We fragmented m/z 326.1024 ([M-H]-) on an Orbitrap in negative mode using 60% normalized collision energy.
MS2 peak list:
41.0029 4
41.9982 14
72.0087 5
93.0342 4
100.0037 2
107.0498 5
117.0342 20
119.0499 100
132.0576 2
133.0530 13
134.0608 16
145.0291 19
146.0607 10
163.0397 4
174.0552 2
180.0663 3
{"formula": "C18H17NO5", "class": "Carboxylic acids and derivatives / Amino acids, peptides, and analogues", "name": "(2S)-3-(4-hydroxyphenyl)-2-[3-(4-hydroxyphenyl)prop-2-enamido]propanoic acid", "smiles": "O=C(C=Cc1ccc(O)cc1)NC(Cc1ccc(O)cc1)C(=O)O"}
